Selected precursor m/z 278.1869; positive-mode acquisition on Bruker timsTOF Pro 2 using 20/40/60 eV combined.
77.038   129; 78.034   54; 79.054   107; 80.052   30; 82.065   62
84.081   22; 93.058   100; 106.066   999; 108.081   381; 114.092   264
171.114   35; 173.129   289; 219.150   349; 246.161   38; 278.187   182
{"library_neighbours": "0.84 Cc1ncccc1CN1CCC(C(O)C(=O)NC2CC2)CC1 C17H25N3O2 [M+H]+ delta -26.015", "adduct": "[M+H]+", "formula": "C15H23N3O2", "rdbe": "6", "smiles": "O(C)CC1(C(=O)NC)CCCN1Cc1cccnc1C"}
